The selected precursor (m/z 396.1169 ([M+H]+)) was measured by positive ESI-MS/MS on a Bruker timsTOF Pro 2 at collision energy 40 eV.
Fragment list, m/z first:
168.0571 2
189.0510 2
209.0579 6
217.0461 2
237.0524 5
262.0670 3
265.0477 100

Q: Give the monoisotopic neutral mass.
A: 395.1093
Q: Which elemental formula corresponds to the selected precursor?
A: C18H17F3N3O4+
Q: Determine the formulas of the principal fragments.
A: 265.0477 C14H8F3O2+, 237.0524 C13H8F3O+, 209.0579 C12H8F3+
Q: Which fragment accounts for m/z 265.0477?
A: C14H8F3O2+
Q: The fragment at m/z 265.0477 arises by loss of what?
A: C4H9N3O2
Q: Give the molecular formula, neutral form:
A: C18H16F3N3O4
Q: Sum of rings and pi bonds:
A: 11
Q: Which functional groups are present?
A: amide; imide; urea; benzene ring; trifluoromethyl
Q: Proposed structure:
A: NC(=O)NC(=O)CCNC(=O)c1cccc(Oc2cccc(C(F)(F)F)c2)c1
Q: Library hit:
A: N-[3-(carbamoylamino)-3-oxopropyl]-3-[3-(trifluoromethyl)phenoxy]benzamide
